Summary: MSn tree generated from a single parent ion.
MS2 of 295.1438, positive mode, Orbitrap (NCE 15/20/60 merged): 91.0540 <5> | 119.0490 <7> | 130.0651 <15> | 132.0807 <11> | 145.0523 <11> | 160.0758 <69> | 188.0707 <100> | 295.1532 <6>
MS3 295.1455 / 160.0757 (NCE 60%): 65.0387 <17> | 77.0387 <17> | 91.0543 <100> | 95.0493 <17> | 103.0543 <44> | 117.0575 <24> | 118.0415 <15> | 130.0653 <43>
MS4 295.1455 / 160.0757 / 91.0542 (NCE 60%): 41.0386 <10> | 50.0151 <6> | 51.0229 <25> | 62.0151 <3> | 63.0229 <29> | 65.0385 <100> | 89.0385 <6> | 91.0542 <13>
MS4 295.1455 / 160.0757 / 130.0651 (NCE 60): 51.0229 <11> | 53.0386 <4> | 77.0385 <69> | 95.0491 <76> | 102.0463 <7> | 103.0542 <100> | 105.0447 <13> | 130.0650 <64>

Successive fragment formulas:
C18H19N2O2+, minus C8H9NO gives C10H10NO+, minus C3H3NO gives C7H7+
C18H19N2O2+, minus C8H9NO gives C10H10NO+, minus CH2O gives C9H8N+
{"adduct": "[M+H]+", "formula": "C18H18N2O2", "smiles": "O=C(CN1CCc2ccccc2C1=O)NCc1ccccc1"}
